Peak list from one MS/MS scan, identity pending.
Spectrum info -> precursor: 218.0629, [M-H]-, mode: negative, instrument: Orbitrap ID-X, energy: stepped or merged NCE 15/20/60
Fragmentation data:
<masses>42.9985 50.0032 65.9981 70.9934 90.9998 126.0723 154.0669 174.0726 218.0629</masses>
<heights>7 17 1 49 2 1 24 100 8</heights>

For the [M-H]- case the neutral comes to 218.0629 + 1.0073 = 219.0702 Da.
5 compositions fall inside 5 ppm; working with C9H11F2NO3 (-2.4 ppm; RDBE 4).
Fragment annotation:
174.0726 C8H10F2NO-, loss of carbon dioxide (CO2)
154.0669 C8H9FNO-, loss of CHFO2
The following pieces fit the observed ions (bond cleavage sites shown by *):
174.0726 *c1oc(C(C)(C)C)nc1C(F)F
So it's CC(C)(C)c1nc(C(F)F)c(C(=O)O)o1, which fits C9H11F2NO3.
